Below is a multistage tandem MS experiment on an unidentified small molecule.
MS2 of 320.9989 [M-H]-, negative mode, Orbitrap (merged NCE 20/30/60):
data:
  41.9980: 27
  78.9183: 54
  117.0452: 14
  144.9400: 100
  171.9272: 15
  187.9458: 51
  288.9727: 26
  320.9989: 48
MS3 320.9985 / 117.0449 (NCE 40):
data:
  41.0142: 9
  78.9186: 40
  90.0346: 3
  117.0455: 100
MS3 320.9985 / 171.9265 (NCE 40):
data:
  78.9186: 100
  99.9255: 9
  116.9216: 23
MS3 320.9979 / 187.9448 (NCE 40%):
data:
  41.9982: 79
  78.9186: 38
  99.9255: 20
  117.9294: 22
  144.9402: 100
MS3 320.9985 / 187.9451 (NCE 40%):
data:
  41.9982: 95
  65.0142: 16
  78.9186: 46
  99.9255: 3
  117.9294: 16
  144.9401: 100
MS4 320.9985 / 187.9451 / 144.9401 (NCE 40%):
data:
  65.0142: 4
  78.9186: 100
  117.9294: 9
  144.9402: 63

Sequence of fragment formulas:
C12H10BrN4O2-, minus C5H5BrN2O2 gives C7H5N2-
C12H10BrN4O2-, minus C8H9N2O gives C4HBrN2O-
C12H10BrN4O2-, minus C8H7NO gives C4H3BrN3O-, minus CHNO gives C3H2BrN2-
Q: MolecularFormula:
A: C12H11BrN4O2
Q: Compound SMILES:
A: COc1ccccc1C=NNC(=O)c1[nH]ncc1Br
